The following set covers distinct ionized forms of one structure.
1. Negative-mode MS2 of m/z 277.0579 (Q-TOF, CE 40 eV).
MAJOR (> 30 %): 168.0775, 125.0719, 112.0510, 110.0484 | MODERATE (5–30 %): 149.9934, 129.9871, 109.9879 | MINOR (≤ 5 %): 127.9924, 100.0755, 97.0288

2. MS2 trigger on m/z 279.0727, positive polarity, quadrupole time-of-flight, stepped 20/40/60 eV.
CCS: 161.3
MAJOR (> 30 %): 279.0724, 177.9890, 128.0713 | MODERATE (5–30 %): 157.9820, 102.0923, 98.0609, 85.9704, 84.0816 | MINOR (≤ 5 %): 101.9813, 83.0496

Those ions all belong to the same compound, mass 278.0652 from 277.0579 as [M-H]-, 278.0654 from 279.0727 as [M+H]+.
{"formula": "C9H12F2N4O2S", "fragments": "from the [M+H]+ precursor, 177.9890 C4H2F2N3OS+, 128.0713 C6H10NO2+, 102.0923 C5H12NO+, 98.0609 C5H8NO+, 84.0816 C5H10N+", "smiles": "CCC1(O)CN(C(=O)Nc2nnc(C(F)F)s2)C1"}
